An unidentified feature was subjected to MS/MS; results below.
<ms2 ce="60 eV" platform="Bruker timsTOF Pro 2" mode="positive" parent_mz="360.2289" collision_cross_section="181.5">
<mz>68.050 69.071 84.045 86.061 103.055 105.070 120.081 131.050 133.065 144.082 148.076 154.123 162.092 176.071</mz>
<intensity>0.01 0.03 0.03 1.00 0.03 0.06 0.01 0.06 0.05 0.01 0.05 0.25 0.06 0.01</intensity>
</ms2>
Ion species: [M+H]+
Provide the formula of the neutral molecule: C20H29N3O3
Proper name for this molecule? 4-cyclopentyl-N-{2-[3-(methylcarbamoyl)phenyl]ethyl}morpholine-3-carboxamide
Translate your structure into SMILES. C1(C(=O)NCCc2cccc(C(=O)NC)c2)COCCN1C1CCCC1
